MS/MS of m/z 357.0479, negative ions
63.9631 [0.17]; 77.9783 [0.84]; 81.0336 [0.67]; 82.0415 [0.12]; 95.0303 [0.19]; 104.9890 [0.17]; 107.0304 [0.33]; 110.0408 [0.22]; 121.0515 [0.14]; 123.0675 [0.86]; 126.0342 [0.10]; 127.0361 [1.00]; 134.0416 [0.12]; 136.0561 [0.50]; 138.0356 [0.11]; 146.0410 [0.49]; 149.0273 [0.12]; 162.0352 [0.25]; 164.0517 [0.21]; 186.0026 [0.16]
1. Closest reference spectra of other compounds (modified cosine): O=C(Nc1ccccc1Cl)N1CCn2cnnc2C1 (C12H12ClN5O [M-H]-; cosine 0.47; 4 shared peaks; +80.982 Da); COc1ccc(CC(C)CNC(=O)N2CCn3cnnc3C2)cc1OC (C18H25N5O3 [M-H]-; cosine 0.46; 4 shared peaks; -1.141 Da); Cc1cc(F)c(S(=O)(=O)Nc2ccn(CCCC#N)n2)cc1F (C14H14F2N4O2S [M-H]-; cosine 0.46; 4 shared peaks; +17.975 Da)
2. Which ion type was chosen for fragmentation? [M-H]-
3. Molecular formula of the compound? C13H12F2N4O4S
4. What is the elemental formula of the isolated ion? C13H11F2N4O4S-
5. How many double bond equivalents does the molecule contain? 9
6. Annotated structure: O=C(O)C1Cn2cnnc2CN1S(=O)(=O)Cc1ccc(F)cc1F
7. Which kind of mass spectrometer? Bruker timsTOF Pro 2
8. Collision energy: 60 eV
9. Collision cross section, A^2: 171.5
